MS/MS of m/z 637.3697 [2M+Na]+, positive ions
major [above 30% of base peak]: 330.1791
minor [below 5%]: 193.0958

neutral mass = 307.1896
formula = C16H25N3O3
smiles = N(C(=O)NCc1ccccc1OC)C(CC(C)C)C(=O)NC
instrument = Bruker timsTOF Pro 2
collision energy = 20/40/60 eV combined
ccs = 257.8
